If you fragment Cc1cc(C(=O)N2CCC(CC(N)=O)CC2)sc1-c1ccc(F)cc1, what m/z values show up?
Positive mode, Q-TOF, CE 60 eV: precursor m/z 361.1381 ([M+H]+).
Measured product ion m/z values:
127.055 82
146.053 131
147.061 999
171.027 22 C11H7S+
191.033 46 C11H8FS+
219.028 337 C12H8FOS+
Ion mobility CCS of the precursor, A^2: 273.4
